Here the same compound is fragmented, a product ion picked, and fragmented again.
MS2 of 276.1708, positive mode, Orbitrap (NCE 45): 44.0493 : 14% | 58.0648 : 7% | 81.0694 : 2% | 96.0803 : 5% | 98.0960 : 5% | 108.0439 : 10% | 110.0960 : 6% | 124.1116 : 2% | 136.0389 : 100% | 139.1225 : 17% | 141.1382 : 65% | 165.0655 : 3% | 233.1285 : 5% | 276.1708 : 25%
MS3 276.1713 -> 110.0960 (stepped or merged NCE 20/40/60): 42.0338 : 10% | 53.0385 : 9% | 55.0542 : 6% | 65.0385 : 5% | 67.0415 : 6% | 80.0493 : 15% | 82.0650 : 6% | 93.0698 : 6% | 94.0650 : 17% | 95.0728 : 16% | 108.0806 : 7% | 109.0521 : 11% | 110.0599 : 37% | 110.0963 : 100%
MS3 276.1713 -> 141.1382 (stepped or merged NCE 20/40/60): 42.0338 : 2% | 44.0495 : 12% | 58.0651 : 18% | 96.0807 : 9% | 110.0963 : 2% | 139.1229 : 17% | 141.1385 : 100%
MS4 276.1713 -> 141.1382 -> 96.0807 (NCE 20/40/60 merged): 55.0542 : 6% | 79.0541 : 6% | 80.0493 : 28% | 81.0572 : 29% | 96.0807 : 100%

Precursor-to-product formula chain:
C15H22N3O2+ -(C8H10N2O2)-> C7H12N+
C15H22N3O2+ -(C7H5NO2)-> C8H17N2+ -(C2H7N)-> C6H10N+
- Which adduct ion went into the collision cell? [M+H]+
- Which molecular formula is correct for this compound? C15H21N3O2
- Known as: rac-1-[(3aR,6aS)-3a,5-dimethyl-octahydropyrrolo[3,4-c]pyrrol-2-yl]-2-(5-hydroxypyridin-3-yl)ethan-1-one
- Best-matching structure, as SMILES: CN1CC2CN(C(=O)Cc3cncc(O)c3)CC2(C)C1
